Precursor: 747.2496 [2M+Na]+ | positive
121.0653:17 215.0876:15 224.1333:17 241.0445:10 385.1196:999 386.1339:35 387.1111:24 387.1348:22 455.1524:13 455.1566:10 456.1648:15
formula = C18H22N2O4S
smiles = COc1ccccc1CC(=O)Nc1cc(S(=O)(=O)N(C)C)ccc1C
instrument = Bruker timsTOF Pro 2
collision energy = 60 eV
ccs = 264.3
